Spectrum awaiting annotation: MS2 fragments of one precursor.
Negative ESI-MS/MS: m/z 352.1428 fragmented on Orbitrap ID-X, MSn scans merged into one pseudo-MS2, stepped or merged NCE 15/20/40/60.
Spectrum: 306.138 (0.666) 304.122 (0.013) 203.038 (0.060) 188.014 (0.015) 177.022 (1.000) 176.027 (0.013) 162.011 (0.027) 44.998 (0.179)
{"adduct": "[M+HCOO]-", "formula": "C16H22ClN3O", "name": "Cletoquine", "smiles": "CC(CCCNCCO)Nc1ccnc2cc(Cl)ccc12"}
